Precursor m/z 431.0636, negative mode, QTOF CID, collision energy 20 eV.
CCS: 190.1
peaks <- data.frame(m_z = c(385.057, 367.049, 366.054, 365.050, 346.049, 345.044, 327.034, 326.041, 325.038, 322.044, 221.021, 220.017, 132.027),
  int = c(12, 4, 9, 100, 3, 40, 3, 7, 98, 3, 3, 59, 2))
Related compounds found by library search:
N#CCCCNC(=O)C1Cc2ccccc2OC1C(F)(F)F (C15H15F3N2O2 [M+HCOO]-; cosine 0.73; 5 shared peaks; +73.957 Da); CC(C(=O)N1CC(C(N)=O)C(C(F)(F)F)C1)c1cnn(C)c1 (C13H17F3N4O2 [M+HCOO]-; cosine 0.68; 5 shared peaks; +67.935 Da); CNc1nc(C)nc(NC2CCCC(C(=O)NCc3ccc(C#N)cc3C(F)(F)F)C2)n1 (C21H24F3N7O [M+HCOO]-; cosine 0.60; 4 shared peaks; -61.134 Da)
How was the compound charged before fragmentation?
[M+HCOO]-
Formula:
C17H14ClF3N2O3
What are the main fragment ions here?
385.057 C17H13ClF3N2O3-; 365.050 C17H12ClF2N2O3-; 345.044 C17H11ClFN2O3-; 325.038 C17H10ClN2O3-; 220.017 C11H7ClNO2-
Structural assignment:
NC(=O)C1CN(C(=O)c2ccc(-c3ccccc3Cl)o2)CC1C(F)(F)F
